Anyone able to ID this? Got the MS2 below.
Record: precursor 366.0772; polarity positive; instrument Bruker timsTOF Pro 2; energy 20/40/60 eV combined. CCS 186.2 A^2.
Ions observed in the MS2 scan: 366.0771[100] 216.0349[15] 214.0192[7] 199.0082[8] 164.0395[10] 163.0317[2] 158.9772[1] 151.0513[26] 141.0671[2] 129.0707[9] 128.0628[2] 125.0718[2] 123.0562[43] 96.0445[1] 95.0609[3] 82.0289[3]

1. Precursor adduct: [M+H]+
2. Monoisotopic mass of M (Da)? 365.0698
3. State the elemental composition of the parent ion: C17H18Cl2N3O2+
4. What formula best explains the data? C17H17Cl2N3O2
5. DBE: 10
6. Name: 3-(6,7-dichloro-1-methyl-1,2,3,4-tetrahydroisoquinoline-2-carbonyl)-5,6-dimethyl-1,2-dihydropyrazin-2-one
7. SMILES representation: Clc1cc2c(cc1Cl)CCN(C(=O)c1nc(C)c(C)[nH]c1=O)C2C
